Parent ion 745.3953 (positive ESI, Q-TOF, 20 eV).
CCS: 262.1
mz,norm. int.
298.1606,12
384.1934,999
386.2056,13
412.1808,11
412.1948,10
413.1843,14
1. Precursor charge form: [2M+Na]+
2. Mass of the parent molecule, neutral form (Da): 361.2015
3. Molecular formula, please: C20H23N7
